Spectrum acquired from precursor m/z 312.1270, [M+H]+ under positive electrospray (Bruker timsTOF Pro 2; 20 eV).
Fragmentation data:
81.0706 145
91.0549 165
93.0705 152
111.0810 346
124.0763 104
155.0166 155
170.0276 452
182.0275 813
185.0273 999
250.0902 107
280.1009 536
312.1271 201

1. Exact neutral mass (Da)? 311.1191
2. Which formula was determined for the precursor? C15H22NO4S+
3. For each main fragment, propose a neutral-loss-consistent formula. 280.1009 C14H18NO3S+, 185.0273 C8H9O3S+, 182.0275 C8H8NO2S+, 170.0276 C7H8NO2S+, 155.0166 C7H7O2S+, 111.0810 C7H11O+, 93.0705 C7H9+, 91.0549 C7H7+
4. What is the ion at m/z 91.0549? C7H7+
5. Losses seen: CH4O (methanol) to 280.1009
6. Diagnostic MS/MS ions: 91.0549 = benzyl/tropylium
7. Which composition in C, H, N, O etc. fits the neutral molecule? C15H21NO4S
8. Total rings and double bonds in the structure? 6
9. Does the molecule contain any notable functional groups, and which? methoxy; sulfonamide; benzene ring
10. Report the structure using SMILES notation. COCc1ccccc1S(=O)(=O)N1CC2(CCOCC2)C1
